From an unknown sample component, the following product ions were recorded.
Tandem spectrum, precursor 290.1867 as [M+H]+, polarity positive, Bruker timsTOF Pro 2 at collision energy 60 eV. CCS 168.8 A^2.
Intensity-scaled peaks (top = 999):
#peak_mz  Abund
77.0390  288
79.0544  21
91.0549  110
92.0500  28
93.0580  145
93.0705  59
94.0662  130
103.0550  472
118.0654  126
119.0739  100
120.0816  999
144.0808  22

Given [M+H]+, one obtains M = 290.1867 - 1.0073 = 289.1794 Da.
Exam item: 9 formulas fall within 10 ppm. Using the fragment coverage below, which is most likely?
C9H23N9S -1.0 ppm, 75%
C16H23N3O2 +1.4 ppm, 100%
C9H20FN9O +6.7 ppm, 76%
C14H22F3N3 +9.8 ppm, 75%
The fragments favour C16H23N3O2 (+1.4 ppm; RDBE 7).
Explaining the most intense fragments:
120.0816 C8H10N+, loss of C8H14N2O2
118.0654 C8H8N+, loss of C8H16N2O2
103.0550 C8H7+, loss of C8H17N3O2
94.0662 C6H8N+, loss of C10H16N2O2
93.0580 C6H7N+, loss of C10H17N2O2
91.0549 C7H7+, loss of C9H17N3O2; benzyl/tropylium
77.0390 C6H5+, loss of C10H19N3O2; phenyl
Annotated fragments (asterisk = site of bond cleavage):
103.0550 *c1cccc(C(*)C)c1
94.0662 *Nc1cccc(*)c1
93.0580 *Nc1cccc(*)c1
77.0390 *c1cccc(*)c1
The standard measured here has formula C16H23N3O2 and structure C(C)(NC(=O)NCC1CCC1)c1cccc(NC(C)=O)c1.
